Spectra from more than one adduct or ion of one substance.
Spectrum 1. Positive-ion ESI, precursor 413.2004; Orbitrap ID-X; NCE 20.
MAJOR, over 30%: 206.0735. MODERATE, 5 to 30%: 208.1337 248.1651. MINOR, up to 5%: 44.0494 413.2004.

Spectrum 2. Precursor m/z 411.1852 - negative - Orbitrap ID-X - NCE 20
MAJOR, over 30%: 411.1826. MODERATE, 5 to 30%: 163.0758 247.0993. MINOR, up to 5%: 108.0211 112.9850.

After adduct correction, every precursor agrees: 412.1931 from 413.2004 as [M+H]+, 412.1925 from 411.1852 as [M-H]-.
Which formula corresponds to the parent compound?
C24H29ClN2O2
Which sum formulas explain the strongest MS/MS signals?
from the [M-H]- precursor, 163.0758 C10H11O2-
Structural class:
Indoles and derivatives / Indoles
Inferred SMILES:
CC(C)(Cc1c[nH]c2ccc(Cl)cc12)NCCOc1ccccc1OCC1CC1
